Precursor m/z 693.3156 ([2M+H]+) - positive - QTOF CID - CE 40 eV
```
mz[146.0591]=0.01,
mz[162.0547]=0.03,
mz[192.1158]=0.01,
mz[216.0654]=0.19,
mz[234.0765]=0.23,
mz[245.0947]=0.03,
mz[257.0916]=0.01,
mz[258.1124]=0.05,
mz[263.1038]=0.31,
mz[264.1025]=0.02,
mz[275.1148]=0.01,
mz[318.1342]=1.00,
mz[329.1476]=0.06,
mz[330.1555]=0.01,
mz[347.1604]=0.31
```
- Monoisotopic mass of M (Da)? 346.1529
- What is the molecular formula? C18H22N2O5
- What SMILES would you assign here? O=C(O)CCN(C(=O)C1CNC(=O)c2ccccc21)C1CCOCC1
